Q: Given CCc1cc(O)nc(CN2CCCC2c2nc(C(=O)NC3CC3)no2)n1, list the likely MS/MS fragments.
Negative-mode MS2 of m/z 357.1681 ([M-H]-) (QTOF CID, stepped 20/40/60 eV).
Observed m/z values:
122.0489|10
123.0564|5
136.0643|35
137.0720|50
176.0826|9
204.1140|54
232.1094|18
247.1199|6
274.1313|100
Collision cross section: 186.4
